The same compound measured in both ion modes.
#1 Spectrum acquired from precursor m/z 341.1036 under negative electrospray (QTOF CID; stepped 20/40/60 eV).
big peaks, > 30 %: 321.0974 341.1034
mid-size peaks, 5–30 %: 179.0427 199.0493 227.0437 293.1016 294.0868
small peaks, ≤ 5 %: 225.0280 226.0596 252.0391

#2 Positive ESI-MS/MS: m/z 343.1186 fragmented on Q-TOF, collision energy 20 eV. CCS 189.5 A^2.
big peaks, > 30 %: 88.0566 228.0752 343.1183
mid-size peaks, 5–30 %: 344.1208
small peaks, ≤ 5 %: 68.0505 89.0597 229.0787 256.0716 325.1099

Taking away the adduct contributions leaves 342.1109 from 341.1036 as [M-H]-; 342.1113 from 343.1186 as [M+H]+.
Molecular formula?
C15H14F4N4O
Annotate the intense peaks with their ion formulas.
from the [M+H]+ precursor, 88.0566 C4H7FN+, 68.0505 C4H6N+
Q: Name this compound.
(2R,4S)-4-fluoro-N-{1-[4-(trifluoromethyl)phenyl]-1H-pyrazol-4-yl}pyrrolidine-2-carboxamide
Annotation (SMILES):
O=C(Nc1cnn(-c2ccc(C(F)(F)F)cc2)c1)C1CC(F)CN1
